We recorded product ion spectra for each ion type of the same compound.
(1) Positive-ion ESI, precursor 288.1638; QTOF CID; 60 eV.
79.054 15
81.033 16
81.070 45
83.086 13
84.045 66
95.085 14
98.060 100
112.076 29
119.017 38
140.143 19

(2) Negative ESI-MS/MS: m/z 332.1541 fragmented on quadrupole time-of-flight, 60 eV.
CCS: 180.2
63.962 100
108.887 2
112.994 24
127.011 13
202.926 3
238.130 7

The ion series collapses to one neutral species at 287.1565 from 288.1638 as [M+H]+, 287.1559 from 332.1541 as [M+HCOO]-.
Top-ranked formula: C14H25NO3S. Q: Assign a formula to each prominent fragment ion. from the [M+HCOO]- precursor, 112.994 C4H3NOS-, 63.962 O2S-. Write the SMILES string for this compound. CC1(CNC(=O)CC2CS(=O)(=O)C2)CCCCCC1. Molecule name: 2-(1,1-dioxo-1lambda6-thietan-3-yl)-N-[(1-methylcycloheptyl)methyl]acetamide.
